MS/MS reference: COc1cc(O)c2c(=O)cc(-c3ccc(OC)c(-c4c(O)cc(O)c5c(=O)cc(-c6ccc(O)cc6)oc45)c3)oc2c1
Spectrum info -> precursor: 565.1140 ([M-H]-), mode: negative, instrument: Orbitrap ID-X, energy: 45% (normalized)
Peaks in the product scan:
151.004 23 <C7H3O4->
374.042 27
388.058 18
389.066 35
518.063 14 <C30H14O9->
533.086 100 <C31H17O9->
